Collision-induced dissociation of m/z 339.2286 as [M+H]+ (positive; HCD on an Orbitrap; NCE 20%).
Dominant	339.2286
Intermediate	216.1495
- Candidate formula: C19H26N6
- Label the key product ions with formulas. 216.1495 C13H18N3+
- Does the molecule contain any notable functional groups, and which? piperidine; pyrimidine
- What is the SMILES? Cc1cnc(N(C)C2CCCN(c3cc(C4CCC4)ncn3)C2)nc1
